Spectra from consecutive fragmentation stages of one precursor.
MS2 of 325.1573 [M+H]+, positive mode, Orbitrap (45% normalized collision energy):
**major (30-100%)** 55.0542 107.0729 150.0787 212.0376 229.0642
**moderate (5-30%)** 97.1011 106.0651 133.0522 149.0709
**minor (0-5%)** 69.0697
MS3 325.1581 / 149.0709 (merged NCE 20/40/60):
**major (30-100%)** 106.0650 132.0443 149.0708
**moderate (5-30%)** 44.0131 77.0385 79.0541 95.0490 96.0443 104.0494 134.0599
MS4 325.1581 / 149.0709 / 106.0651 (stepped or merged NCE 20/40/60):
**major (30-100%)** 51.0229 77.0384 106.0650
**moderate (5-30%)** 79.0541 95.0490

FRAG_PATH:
C16H25N2O3S+, minus C8H16O2S gives C8H9N2O+, minus CHNO gives C7H8N+
Question: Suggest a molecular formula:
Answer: C16H24N2O3S
Question: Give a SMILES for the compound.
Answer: CN(c1ccc(C(=O)NC2CCCCCC2)cc1)S(C)(=O)=O
